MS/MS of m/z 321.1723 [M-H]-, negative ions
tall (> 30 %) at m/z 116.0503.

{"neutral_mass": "322.1794", "formula": "C19H22N4O", "precursor_ion": "C19H21N4O-", "fragments": "116.0503 C8H6N-", "groups": "urea, benzene ring, pyrrolidine, pyrazole", "smiles": "c1cccc2c1C1CCC2N1C(=O)Nc1cnn(C(C)C2CC2)c1", "instrument": "Bruker timsTOF Pro 2", "collision_energy": "60 eV", "ccs": "188.9"}
